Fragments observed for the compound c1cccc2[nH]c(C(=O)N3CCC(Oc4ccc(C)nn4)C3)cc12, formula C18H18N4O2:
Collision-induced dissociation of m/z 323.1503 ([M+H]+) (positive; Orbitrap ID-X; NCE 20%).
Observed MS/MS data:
96.044  19.4 [C5H6NO+]
111.055  8.1 [C5H7N2O+]
144.044  100.0 [C9H6NO+]
163.087  8.6 [C9H11N2O+]
180.113  6.8 [C9H14N3O+]
206.092  4.5 [C10H12N3O2+]
213.102  55.7 [C13H13N2O+]
323.150  5.9 [C18H19N4O2+]
